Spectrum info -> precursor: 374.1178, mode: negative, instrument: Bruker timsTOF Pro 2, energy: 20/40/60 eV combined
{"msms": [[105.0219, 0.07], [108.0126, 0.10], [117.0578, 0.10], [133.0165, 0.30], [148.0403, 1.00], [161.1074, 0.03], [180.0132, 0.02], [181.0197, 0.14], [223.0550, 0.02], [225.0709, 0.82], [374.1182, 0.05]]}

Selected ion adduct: [M-H]-. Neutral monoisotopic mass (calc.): 375.1253. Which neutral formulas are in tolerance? C18H21N3O4S (-0.5 ppm), C9H20F3N9S2 (+4.2 ppm), C22H13N7 (+4.9 ppm), C14H31ClNO2PS2 (+7.6 ppm); 101 CHNOPSFCl formulas within 10 ppm. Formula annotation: C18H21N3O4S. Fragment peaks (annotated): 181.0197 C8H7NO2S-; 148.0403 C8H6NO2-; 133.0165 C7H3NO2-; 108.0126 C2H6NO2S-; 105.0219 C6H3NO-. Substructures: amide; methoxy; sulfonamide; benzene ring; pyridine. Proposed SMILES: CCNS(=O)(=O)c1ccc2c(c1)N(C(=O)Cc1ccc(OC)cn1)CC2. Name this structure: N-ethyl-1-[2-(5-methoxypyridin-2-yl)acetyl]-2,3-dihydro-1H-indole-6-sulfonamide.
